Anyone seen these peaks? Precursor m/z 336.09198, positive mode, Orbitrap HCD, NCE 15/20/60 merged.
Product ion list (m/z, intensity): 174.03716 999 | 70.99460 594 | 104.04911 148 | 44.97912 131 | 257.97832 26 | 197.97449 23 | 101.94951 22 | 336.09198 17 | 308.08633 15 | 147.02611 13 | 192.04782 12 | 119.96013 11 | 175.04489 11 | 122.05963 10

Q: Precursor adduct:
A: [M+H]+
Q: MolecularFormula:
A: C17H13N5OS
Q: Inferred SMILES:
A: c1ccc(-c2nc(COc3cccc(-n4cnnn4)c3)cs2)cc1
Q: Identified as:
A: 1-{3-[(2-phenyl-1,3-thiazol-4-yl)methoxy]phenyl}-1H-tetrazole
